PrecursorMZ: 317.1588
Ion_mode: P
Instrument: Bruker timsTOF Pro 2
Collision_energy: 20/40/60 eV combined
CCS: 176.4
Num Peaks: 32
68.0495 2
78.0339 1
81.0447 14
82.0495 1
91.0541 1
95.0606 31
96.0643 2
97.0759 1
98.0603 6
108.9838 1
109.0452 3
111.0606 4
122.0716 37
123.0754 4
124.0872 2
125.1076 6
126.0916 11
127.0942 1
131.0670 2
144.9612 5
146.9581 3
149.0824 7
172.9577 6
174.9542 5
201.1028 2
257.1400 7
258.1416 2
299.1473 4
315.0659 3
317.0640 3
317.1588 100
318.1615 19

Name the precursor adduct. [M+H]+
Which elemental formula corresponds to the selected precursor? C14H20F3N4O+
Peak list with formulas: 126.0916 C7H12NO+; 122.0716 C6H8N3+; 95.0606 C5H7N2+
Neutral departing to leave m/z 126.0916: C7H8F3N3
Top-ranked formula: C14H19F3N4O
Predicted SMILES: CNc1nc(C)cc(C(=O)N2CCC(C(F)(F)F)C2(C)C)n1
